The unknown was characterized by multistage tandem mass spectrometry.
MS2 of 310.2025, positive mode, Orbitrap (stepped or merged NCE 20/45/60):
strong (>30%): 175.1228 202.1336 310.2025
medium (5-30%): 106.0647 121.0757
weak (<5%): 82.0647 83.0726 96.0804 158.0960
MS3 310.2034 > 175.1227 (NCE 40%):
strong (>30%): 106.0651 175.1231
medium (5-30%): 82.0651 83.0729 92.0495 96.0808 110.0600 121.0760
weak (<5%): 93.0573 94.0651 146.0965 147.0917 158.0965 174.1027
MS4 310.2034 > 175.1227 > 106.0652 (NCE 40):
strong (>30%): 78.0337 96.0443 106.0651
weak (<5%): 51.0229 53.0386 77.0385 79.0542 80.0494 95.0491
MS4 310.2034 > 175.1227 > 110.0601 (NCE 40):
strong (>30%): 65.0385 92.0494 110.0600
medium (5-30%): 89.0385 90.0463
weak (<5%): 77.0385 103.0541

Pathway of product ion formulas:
C18H24N5+ -(C7H9N3)-> C11H15N2+ -(C4H7N)-> C7H8N+
1. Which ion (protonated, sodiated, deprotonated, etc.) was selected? [M+H]+
2. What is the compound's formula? C18H23N5
3. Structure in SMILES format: c1ccc(CN2CCCC(Nc3ncnc4c3CCC4)C2)nc1
4. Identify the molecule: N-{5H,6H,7H-CYCLOPENTA[D]PYRIMIDIN-4-YL}-1-[(PYRIDIN-2-YL)METHYL]PIPERIDIN-3-AMINE
